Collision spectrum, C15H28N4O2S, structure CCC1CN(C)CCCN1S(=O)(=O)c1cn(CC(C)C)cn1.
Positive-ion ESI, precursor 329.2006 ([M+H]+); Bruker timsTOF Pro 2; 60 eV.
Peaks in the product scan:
**s >30%** 72.0818 [C4H10N+],84.0814 [C5H10N+],98.0970 [C6H12N+],130.9919 [C3H3N2O2S+],187.0550
**m 5-30%** 70.0657 [C4H8N+],82.0661 [C5H8N+],87.0016 [C2H3N2S+],96.0816 [C6H10N+],99.0924 [C5H11N2+],112.0995 [C6H12N2+],114.9974 [C3H3N2OS+],123.0931 [C7H11N2+],160.0183,188.0522,205.0646
